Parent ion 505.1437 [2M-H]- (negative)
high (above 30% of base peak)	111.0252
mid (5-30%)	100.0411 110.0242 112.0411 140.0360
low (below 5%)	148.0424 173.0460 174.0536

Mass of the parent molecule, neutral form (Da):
253.0750
Molecular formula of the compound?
C12H12FNO4
Which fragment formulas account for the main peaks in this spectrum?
111.0252 C6H4FO-, 110.0242 C5H4NO2-, 100.0411 C4H6NO2-
Proper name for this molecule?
1-[2-(2-fluorophenoxy)acetamido]cyclopropane-1-carboxylic acid
Propose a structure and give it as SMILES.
O=C(COc1ccccc1F)NC1(C(=O)O)CC1
Instrument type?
Bruker timsTOF Pro 2
Which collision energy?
60 eV
CCS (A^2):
213.5
